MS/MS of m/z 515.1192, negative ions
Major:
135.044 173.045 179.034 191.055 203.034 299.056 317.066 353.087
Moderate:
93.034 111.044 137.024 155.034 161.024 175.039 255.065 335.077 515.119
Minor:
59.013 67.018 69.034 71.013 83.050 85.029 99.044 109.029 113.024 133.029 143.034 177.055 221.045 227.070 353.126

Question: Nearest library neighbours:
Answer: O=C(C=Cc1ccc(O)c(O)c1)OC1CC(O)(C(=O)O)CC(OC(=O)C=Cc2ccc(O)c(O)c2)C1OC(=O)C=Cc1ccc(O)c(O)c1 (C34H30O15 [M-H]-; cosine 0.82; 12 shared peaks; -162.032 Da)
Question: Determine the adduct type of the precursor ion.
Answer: [M-H]-
Question: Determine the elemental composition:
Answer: C25H24O12
Question: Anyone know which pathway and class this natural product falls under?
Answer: Shikimates and Phenylpropanoids > Phenylpropanoids (C6-C3) > Cinnamic acids and derivatives
Question: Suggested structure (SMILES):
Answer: O=C(C=Cc1ccc(O)c(O)c1)OC1C(O)CC(OC(=O)C=Cc2ccc(O)c(O)c2)(C(=O)O)CC1O
Question: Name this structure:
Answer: 1,4-Dicaffeoylquinic acid
Question: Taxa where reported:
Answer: Echinacea angustifolia, Echinacea purpurea, Echinacea pallida, Cynara cardunculus, among others
Question: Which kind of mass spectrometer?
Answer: Orbitrap ID-X
Question: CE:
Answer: merged NCE 20/30/60
